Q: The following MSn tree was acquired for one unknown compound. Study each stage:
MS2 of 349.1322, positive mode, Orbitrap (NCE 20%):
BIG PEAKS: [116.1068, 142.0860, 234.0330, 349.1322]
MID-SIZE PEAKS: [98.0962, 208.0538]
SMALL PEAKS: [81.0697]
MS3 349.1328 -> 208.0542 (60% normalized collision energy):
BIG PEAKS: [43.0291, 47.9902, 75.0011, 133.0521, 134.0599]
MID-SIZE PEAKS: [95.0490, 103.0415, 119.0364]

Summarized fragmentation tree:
C16H21N4O3S+ -(C7H11NO2)-> C9H10N3OS+
adduct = [M+H]+
formula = C16H20N4O3S
smiles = COc1ccc(-c2nnc(NC(=O)N3CC(O)C(C)(C)C3)s2)cc1
